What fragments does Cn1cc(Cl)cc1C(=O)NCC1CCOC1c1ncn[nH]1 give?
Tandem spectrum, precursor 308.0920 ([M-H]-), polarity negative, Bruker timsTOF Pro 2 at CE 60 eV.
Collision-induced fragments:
| m/z | rel. int. | ion |
|---|---|---|
| 80.0518 | 25 | C5H6N- |
| 81.0338 | 24 | C5H5O- |
| 96.0203 | 74 | C3H2N3O- |
| 107.0495 | 47 |  |
| 108.0575 | 999 | C5H6N3- |
| 114.0105 | 83 | C5H5ClN- |
| 120.0556 | 34 | C6H6N3- |
| 120.0615 | 46 |  |
